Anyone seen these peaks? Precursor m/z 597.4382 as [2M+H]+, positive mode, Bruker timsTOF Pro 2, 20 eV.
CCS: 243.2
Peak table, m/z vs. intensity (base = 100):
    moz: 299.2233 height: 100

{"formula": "C18H26N4", "fragments": "299.2233 C18H27N4+", "smiles": "CCn1cnnc1CNC1CCC(C)(c2ccccc2)CC1"}
